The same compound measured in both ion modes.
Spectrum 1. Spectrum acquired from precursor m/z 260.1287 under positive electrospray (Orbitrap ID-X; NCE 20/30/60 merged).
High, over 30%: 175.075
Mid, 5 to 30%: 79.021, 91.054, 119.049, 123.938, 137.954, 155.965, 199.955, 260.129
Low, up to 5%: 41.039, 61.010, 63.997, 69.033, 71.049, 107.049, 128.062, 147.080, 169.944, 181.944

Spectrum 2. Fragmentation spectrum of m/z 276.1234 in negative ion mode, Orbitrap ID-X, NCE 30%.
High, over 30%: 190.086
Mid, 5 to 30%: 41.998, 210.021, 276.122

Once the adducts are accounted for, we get 277.1320 from 260.1287 as [M+H-H2O]+; 277.1307 from 276.1234 as [M-H]-.
Question: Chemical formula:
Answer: C15H19NO4
Question: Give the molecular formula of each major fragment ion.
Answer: from the [M-H]- precursor, 190.086 C11H12NO2-, 41.998 CNO-
Question: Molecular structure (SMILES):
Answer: CC(CNC(=O)c1cccc(C2CCOC2)c1)C(=O)O
